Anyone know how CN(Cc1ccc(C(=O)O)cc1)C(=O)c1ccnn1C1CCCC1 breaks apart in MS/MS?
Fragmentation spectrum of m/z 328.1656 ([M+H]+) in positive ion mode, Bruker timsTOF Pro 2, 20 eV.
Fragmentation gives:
strong (>30%): 135.0446 [C8H7O2+] 260.1037 [C13H14N3O3+]
medium (5-30%): 229.0616 [C12H9N2O3+] 328.1658 [C18H22N3O3+]
weak (<5%): 107.0497 [C7H7O+] 124.0510 [C5H6N3O+] 203.0823 242.0928 [C13H12N3O2+]
